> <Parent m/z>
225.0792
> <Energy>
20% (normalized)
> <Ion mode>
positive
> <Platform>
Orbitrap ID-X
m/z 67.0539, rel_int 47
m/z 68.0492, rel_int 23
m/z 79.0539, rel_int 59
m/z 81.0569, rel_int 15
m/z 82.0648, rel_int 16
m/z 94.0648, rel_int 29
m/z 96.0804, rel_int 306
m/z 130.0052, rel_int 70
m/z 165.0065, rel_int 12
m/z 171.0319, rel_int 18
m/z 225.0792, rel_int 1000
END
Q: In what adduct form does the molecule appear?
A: [M+H]+
Q: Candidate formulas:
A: C8H16O5S (+0.4 ppm), C11H13ClN2O (+1.3 ppm), C10H13N2O2P (+2.0 ppm), C8H14ClFN2O2 (-3.8 ppm); 7 CHNOPSFCl formulas within 5 ppm
Q: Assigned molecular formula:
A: C11H13ClN2O
Q: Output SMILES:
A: Clc1ccc(OCC2CC3CC3N2)cn1
Q: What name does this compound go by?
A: Ropanicant
